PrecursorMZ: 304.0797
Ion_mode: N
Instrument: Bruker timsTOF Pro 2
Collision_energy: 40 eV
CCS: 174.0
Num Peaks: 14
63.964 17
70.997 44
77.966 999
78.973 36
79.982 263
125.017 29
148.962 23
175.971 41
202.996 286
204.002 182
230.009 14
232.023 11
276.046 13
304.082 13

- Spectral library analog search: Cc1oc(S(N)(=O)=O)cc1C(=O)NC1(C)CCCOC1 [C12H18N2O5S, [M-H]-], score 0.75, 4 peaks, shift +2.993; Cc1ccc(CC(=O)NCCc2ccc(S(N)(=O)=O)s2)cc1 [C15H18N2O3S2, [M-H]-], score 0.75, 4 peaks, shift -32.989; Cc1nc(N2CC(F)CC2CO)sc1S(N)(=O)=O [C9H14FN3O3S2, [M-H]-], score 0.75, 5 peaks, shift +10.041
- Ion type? [M-H]-
- Assigned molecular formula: C11H19N3O3S2
- Major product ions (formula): 202.996 C6H7N2O2S2-; 79.982 H2NO2S-; 77.966 NO2S-
- Suggested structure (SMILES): Cc1nc(N(CCCCO)C2CC2)sc1S(N)(=O)=O
